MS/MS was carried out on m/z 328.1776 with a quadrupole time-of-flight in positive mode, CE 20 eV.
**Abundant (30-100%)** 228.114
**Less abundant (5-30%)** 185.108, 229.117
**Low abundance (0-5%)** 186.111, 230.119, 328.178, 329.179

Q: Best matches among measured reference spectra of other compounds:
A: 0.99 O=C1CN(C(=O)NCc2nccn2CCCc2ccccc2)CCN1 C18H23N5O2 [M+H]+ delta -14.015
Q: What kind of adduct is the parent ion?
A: [M+H]+
Q: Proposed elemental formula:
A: C17H21N5O2
Q: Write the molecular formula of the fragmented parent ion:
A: C17H22N5O2+
Q: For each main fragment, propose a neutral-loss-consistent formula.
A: 228.114 C13H14N3O+, 185.108 C12H13N2+
Q: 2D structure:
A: Cc1cc(C)n(-c2ccccc2CNC(=O)N2CCNC(=O)C2)n1
